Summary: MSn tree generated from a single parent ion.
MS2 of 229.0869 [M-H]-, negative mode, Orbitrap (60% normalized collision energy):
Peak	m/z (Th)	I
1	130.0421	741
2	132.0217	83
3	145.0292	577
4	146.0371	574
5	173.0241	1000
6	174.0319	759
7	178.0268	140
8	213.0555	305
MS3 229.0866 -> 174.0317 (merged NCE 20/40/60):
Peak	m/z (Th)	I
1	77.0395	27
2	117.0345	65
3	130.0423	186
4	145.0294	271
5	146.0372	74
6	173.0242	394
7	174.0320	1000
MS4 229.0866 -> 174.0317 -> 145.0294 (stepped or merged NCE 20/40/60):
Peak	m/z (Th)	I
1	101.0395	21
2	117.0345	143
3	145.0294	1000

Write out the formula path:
C14H13O3- -(C4H7)-> C10H6O3- -(CHO)-> C9H5O2-
1. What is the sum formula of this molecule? C14H14O3
2. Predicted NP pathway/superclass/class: Shikimates and Phenylpropanoids; Coumarins
3. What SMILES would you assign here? CC(C)=CCc1cc2ccc(=O)oc2cc1O
4. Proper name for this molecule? Demethylsuberosin
5. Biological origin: Angelica gigas, Brosimum rubescens, Citrus sulcata, Citrus medica and others
